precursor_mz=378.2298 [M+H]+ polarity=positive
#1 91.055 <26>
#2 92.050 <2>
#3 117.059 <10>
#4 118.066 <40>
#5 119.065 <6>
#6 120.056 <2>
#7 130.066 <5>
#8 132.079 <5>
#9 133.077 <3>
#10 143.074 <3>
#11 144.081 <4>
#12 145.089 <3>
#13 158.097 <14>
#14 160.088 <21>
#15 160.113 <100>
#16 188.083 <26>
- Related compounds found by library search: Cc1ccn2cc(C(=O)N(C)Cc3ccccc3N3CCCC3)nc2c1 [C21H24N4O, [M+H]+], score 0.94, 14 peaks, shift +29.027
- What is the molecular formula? C22H27N5O
- Degree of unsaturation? 12
- Deduced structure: Cc1nc2c(cc1C(=O)N(C)Cc1ccccc1N1CCCC1)c(C)nn2C
- Instrument: Bruker timsTOF Pro 2
- Which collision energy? 60 eV
- Collision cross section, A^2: 197.0
